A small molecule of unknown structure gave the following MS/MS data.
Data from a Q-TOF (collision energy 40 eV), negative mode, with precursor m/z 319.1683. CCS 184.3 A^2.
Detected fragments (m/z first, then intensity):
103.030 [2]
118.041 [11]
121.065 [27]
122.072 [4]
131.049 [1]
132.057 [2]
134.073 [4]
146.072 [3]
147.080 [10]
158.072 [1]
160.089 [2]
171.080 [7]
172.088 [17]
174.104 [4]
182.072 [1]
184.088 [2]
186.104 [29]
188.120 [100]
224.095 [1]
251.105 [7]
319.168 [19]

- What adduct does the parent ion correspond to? [M-H]-
- Calculate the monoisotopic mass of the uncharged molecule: 320.1749
- Determine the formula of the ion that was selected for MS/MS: C18H19N6-
- Assign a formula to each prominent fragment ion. 188.120 C11H14N3-, 186.104 C11H12N3-, 121.065 C6H7N3-
- Annotation, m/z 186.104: C11H12N3-
- Fragment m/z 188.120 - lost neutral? C7H5N3
- What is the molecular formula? C18H20N6
- Determine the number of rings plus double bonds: 12
- Which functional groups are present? aniline nitrogen; nitrile; pyridine; pyrrolidine
- SMILES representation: c1cnc(C#N)c(N2CC(c3nc(C4CC4)n[nH]3)C(C3CC3)C2)c1
